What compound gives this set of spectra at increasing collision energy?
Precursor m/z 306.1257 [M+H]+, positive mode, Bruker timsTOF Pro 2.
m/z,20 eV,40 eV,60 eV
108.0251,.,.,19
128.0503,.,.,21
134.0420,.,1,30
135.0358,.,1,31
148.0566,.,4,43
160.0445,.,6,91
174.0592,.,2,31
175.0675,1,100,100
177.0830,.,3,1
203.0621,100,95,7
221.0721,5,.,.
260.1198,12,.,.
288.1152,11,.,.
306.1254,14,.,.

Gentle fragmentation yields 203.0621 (C11H8FN2O+) as the main ion, while stronger fragmentation makes 175.0675 (C10H8FN2+) the main ion.
Base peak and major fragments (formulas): 288.1152 C15H15FN3O2+, 260.1198 C14H15FN3O+, 203.0621 C11H8FN2O+, 175.0675 C10H8FN2+, 174.0592 C10H7FN2+, 160.0445 C9H5FN2+. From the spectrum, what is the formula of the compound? C15H16FN3O3. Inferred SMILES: Cc1nc2cc(F)cc(C(=O)N(C)C(C)C(=O)O)c2nc1C.
